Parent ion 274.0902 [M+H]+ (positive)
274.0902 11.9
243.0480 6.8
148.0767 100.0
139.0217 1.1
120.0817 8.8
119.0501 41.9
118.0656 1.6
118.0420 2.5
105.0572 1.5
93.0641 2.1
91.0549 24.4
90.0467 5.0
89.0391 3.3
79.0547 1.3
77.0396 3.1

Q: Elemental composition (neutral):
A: C15H15NO2S
Q: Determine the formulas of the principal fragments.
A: 148.0767 C9H10NO+; 119.0501 C8H7O+; 91.0549 C7H7+
Q: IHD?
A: 9
Q: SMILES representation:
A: CNC(=O)c1cccc(CSc2ccccc2O)c1
Q: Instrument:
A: Bruker timsTOF Pro 2
Q: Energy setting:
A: 20/40/60 eV combined
Q: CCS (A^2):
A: 155.9
